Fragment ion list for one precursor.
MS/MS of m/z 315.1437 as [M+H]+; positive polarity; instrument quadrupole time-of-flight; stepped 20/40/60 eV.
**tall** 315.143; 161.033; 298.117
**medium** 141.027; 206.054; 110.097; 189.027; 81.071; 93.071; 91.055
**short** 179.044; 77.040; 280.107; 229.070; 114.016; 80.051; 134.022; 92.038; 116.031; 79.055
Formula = C14H17F3N4O
Smiles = Cc1cc(C(F)(F)F)nc(C(=O)N2CC(N)C3(CCC3)C2)n1
